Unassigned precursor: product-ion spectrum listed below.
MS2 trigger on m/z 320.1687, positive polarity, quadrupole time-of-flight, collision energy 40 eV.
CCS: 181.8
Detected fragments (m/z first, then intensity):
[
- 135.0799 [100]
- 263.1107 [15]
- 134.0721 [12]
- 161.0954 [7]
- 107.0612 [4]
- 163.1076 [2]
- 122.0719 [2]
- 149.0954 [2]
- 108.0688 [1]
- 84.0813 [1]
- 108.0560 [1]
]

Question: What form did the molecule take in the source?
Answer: [M+H]+
Question: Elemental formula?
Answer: C16H19F2N5
Question: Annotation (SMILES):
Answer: C1CN(c2ncc(CNc3cc(F)ccc3F)cn2)CCN1C
